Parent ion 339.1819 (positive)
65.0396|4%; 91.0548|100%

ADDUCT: [M+H]+
FORMULA: C19H22N4O2
PRECURSOR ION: C19H23N4O2+
FRAGMENTS: 91.0548 C7H7+, 65.0396 C5H5+
DIAGNOSTIC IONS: 91.0548 = benzyl/tropylium
SMILES: N#Cc1c[nH]c(C(=O)NC2CN(Cc3ccccc3)CCC2CO)c1
INSTRUMENT: Bruker timsTOF Pro 2
COLLISION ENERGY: 60 eV
CCS: 192.5
